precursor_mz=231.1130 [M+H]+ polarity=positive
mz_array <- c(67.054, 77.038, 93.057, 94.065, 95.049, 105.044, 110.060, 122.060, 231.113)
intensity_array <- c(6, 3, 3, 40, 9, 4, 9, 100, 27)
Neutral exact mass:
230.1055
Possible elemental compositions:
C5H16ClFN6O (-0.4 ppm), C13H14N2O2 (+0.9 ppm), C10H18ClF3 (+3.5 ppm), C8H15ClN6 (+4.6 ppm); 7 CHNOPSFCl formulas within 5 ppm
What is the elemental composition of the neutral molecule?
C13H14N2O2
Main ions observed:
122.060 C7H8NO+; 110.060 C6H8NO+; 95.049 C6H7O+; 94.065 C6H8N+; 67.054 C5H7+
Which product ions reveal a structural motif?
77.038 = phenyl
What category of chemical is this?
Benzene and substituted derivatives / Diphenylmethanes
Compound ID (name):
2,2'-Methylenebis(4-aminophenol)
Putative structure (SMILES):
Nc1ccc(O)c(Cc2cc(N)ccc2O)c1
Instrument:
Orbitrap ID-X
Energy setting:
merged NCE 20/30/60
